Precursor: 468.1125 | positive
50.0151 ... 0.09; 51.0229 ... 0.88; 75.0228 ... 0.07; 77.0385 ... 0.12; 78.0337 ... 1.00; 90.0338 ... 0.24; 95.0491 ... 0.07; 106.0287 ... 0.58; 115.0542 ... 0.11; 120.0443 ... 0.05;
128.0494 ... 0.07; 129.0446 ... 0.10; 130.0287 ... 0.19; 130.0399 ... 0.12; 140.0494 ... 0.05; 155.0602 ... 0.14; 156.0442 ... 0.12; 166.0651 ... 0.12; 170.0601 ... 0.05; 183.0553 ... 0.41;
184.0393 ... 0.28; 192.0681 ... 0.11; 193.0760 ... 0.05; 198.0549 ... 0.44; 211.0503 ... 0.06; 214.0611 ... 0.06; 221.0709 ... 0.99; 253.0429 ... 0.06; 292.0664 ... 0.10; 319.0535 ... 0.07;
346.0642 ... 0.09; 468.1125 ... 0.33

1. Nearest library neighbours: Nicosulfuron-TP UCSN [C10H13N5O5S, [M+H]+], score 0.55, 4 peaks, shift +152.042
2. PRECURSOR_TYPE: [M+H]+
3. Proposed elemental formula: C25H17N5O3S
4. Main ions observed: 221.0709 C14H9N2O+, 78.0337 C5H4N+, 51.0229 C4H3+
5. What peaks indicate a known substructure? 77.0385 = phenyl
6. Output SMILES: O=C(NN=Cc1ccc(Sc2nc3ccccc3c(=O)n2-c2ccccc2)o1)c1ccncc1
7. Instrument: Orbitrap ID-X, MSn scans merged into one pseudo-MS2
8. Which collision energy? merged NCE 20/40/45/60
